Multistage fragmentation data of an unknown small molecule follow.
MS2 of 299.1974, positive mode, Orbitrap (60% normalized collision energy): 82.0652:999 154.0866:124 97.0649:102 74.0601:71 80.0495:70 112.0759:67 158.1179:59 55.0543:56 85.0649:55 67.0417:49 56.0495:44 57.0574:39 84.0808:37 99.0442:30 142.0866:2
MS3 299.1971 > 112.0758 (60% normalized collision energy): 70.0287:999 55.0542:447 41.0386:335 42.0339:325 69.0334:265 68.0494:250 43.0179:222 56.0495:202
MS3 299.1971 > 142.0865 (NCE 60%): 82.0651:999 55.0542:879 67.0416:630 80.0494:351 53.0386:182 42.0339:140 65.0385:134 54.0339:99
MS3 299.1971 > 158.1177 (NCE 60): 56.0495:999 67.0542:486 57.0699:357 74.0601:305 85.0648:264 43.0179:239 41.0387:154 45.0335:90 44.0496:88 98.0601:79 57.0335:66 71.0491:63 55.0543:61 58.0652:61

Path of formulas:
C15H27N2O4+ -(C9H17NO3)-> C6H10NO+
C15H27N2O4+ -(C8H15NO2)-> C7H12NO2+
C15H27N2O4+ -(C7H11NO2)-> C8H16NO2+
- Which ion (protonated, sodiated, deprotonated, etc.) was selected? [M+H]+
- Which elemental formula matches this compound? C15H26N2O4
- Propose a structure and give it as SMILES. C(=O)(C1CCN(OC)CC1)N1CCOC(C2CCCO2)C1
